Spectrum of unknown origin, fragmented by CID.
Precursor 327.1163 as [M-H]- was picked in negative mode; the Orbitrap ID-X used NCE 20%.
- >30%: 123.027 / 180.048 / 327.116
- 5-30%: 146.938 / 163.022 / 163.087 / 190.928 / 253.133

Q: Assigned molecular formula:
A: C18H20N2O2S
Q: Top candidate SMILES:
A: COc1cc(C=NNC(=O)CSc2ccccc2C)ccc1C
